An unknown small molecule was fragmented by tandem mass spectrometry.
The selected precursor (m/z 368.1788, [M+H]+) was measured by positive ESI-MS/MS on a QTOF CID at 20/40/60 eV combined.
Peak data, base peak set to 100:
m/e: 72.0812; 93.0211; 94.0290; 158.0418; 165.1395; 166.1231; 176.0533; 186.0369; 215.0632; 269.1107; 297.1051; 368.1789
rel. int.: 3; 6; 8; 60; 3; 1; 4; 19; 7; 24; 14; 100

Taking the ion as [M+H]+, the neutral mass is 368.1788 - 1.0073 = 367.1715 Da.
Elemental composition C18H23F2N3O3 (+2.1 ppm, RDBE 8), picked from 57 formulas within 10 ppm.
Going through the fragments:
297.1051 C14H15F2N2O3+, loss of pyrrolidine (C4H9N)
269.1107 C13H15F2N2O2+, loss of C5H9NO
215.0632 C9H9F2N2O2+, loss of C9H15NO
186.0369 C8H6F2NO2+, loss of C10H18N2O
158.0418 C7H6F2NO+, loss of C11H18N2O2
94.0290 C5H4NO+, loss of C13H20F2N2O2
93.0211 C5H3NO+, loss of C13H21F2N2O2
Bond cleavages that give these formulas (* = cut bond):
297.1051 *C(=O)C1CCN(C(=O)c2cccc(OCC(F)F)n2)CC1
269.1107 *C1CCN(C(=O)c2cccc(OCC(F)F)n2)CC1
186.0369 *C(=O)c1cccc(OCC(F)F)n1
158.0418 *c1cccc(OCC(F)F)n1
It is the C18H23F2N3O3 compound drawn as O=C(c1cccc(OCC(F)F)n1)N1CCC(C(=O)N2CCCC2)CC1.
